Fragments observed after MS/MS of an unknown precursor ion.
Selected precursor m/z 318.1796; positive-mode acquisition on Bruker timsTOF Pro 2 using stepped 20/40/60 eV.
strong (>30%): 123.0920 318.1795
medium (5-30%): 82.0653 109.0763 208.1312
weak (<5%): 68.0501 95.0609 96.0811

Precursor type [M+H]+; M(neutral) = 318.1796 - 1.0073 = 317.1723 Da.
Q: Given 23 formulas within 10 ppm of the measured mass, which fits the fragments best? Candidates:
C15H22F3N3O +2.6 ppm, 100%
C13H19N9O +3.4 ppm, 100%
C13H27N5S2 +4.8 ppm, 100%
C17H23N3O3 -5.1 ppm, 100%
C12H23N5O5 +7.6 ppm, 100%
Tied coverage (C15H22F3N3O / C13H19N9O). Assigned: C15H22F3N3O | +2.6 ppm | RDBE 5
Assigned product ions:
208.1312 C10H17F3N+, loss of C5H6N2O
123.0920 C7H11N2+, loss of C8H12F3NO
109.0763 C6H9N2+, loss of C9H14F3NO
82.0653 C5H8N+, loss of C10H15F3N2O
Rough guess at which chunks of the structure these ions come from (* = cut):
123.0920 *C(C)(C)c1cnn(C)c1
82.0653 *C1CCCN(*)C1
Structure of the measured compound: 2-methyl-2-(1-methyl-1H-pyrazol-4-yl)-1-[3-(2,2,2-trifluoroethyl)piperidin-1-yl]propan-1-one, C15H22F3N3O, Cn1cc(C(C)(C)C(=O)N2CCCC(CC(F)(F)F)C2)cn1.
